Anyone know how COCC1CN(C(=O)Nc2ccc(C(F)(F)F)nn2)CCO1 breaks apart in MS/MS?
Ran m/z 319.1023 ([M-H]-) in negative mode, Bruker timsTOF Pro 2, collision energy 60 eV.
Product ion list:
| m/z | rel. int. | ion |
|---|---|---|
| 188.009 | 2 | C6HF3N3O- |
| 188.004 | 13 |  |
| 162.029 | 66 | C5H3F3N3- |
| 160.000 | 13 |  |
| 132.006 | 50 | C5HF3N- |
| 114.016 | 16 | C5H2F2N- |
| 112.000 | 81 | C5F2N- |
| 108.992 | 9 |  |
| 105.046 | 4 |  |
| 94.010 | 100 |  |
| 92.996 | 13 |  |
| 87.999 | 5 |  |
| 74.003 | 7 |  |
Ion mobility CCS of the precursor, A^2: 171.8
